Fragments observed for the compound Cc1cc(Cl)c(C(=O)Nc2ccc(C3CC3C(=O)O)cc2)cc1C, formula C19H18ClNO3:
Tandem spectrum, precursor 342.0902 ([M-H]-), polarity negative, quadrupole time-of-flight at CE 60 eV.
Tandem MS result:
132.0441,22 <C8H6NO->
132.0805,31 <C9H10N->
156.0455,20 <C10H6NO->
203.0807,3
222.0911,11
246.0969,36
248.1022,11
259.1003,86
260.1078,100 <C18H14NO->
261.1162,7 <C18H15NO->
272.0771,10
Ion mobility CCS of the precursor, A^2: 193.2
